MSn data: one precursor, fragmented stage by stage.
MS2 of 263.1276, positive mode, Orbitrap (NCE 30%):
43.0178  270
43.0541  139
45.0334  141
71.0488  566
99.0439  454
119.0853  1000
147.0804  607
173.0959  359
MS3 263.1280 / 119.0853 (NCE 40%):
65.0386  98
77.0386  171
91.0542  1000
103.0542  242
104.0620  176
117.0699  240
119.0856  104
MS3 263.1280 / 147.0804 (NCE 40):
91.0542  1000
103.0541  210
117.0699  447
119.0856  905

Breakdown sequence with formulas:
C15H19O4+, minus C6H8O4 gives C9H11+
C15H19O4+, minus C5H8O3 gives C10H11O+
Q: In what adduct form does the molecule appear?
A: [M+H-H2O]+
Q: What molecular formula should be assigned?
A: C15H20O5
Q: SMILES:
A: C=C(CO)C12OC1C1(C)C(=CC2=O)C(O)C(O)CC1C
